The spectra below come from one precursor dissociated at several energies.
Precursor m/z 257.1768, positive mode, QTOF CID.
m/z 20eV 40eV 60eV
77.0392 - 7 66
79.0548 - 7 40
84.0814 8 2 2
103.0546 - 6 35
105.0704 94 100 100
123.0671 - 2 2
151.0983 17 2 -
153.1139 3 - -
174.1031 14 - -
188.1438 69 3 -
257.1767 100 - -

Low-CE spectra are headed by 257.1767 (C15H21N4+); high-CE spectra are headed by 105.0704 (C8H9+).
{"adduct": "[M+H]+", "fragments": "188.1438 C13H18N+; 151.0983 C7H11N4+; 105.0704 C8H9+; 103.0546 C8H7+; 79.0548 C6H7+; 77.0392 C6H5+", "formula": "C15H20N4", "smiles": "Cc1ccccc1CN1CCCCC1c1nc[nH]n1", "name": "1-[(2-methylphenyl)methyl]-2-(1H-1,2,4-triazol-3-yl)piperidine"}
